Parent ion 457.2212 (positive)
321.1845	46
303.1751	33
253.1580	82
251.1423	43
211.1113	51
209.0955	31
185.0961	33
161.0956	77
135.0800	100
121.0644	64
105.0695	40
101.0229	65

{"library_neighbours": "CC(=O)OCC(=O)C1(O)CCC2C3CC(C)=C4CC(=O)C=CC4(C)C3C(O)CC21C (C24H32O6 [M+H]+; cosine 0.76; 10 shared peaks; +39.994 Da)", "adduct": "[M+H-H2O]+", "candidate_formulas": "C16H36Cl2N8O4 (+1.8 ppm), C26H34O8 (-1.9 ppm), C23H35FO9 (-4.3 ppm), C17H34ClF3N8S (-4.8 ppm); 98 CHNOPSFCl formulas within 5 ppm", "formula": "C26H34O8", "name": "Methylprednisolone hemisuccinate", "smiles": "CC12CC(O)C3C(CC(C)C4=CC(=O)C=CC43C)C1CCC2(O)C(=O)COC(=O)CCC(=O)O", "instrument": "Orbitrap ID-X", "collision_energy": "merged NCE 20/30/60"}
